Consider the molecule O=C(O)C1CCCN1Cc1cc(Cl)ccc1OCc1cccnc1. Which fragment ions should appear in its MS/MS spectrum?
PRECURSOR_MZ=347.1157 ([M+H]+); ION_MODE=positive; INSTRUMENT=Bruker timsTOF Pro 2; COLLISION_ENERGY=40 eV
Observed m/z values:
92.0502 = 999 | 167.0735 = 42 | 168.0811 = 146 | 182.0608 = 23 | 196.0762 = 196 | 197.0833 = 140 |
201.0346 = 33 | 204.0578 = 58 | 210.0686 = 31 | 217.0297 = 24 | 230.0376 = 37 | 232.0529 = 249
